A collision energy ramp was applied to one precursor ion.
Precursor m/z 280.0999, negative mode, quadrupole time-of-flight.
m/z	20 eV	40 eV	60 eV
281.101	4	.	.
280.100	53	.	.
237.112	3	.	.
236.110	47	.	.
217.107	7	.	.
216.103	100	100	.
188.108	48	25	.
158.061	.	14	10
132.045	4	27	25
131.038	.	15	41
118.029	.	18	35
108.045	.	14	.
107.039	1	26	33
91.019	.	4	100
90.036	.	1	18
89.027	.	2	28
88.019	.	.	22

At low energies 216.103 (C13H14NO2-) dominates the spectrum; 91.019 (C6H3O-) does so at high energies.
adduct: [M-H]-
formula: C14H16FNO4
smiles: O=C(CC1CCCCO1)Nc1ccc(C(=O)O)cc1F
